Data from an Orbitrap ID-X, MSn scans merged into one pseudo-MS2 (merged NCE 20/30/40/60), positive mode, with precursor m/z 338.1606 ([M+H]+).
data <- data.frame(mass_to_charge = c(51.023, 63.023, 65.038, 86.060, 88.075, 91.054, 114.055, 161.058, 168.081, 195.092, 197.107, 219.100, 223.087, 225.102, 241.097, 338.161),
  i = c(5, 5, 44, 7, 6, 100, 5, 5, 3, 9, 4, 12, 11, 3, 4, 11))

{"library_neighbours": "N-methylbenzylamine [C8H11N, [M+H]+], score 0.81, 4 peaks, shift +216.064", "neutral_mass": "337.1539", "formula": "C18H19N5O2", "fragments": "114.055 C5H8NO2+; 91.054 C7H7+; 88.075 C4H10NO+; 86.060 C4H8NO+; 51.023 C4H3+", "diagnostic_ions": "91.054 = benzyl/tropylium", "smiles": "O=C(c1nnn(Cc2ccccc2)c1-n1cccc1)N1CCOCC1"}
